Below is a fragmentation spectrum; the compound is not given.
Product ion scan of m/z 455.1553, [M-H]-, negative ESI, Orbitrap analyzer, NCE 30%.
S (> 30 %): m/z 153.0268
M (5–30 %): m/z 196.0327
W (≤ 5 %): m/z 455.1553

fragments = 196.0327 C8H4F2N3O-
formula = C23H22F2N4O4
rdbe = 14
class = Benzene and substituted derivatives / Anilides
groups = carboxylic acid, amide, aniline nitrogen, benzene ring, aryl fluoride
smiles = O=C(O)CC1CCC(c2ccc(NC(=O)c3nnc(Nc4ccc(F)c(F)c4)o3)cc2)CC1
